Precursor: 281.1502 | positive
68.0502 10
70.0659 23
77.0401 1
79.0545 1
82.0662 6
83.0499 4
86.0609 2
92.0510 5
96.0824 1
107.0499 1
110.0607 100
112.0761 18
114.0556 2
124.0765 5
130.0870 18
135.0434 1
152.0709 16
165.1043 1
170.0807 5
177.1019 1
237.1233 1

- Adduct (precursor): [M+H]+
- Formula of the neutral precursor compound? C14H20N2O4
- Assign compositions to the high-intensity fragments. 112.0761 C6H10NO+, 110.0607 C6H8NO+, 70.0659 C4H8N+
- Structure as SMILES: Cc1noc(C)c1CCC(=O)N(CCC(=O)O)C1CC1
- Instrument: Bruker timsTOF Pro 2
- Which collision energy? 40 eV
- Collision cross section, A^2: 158.4
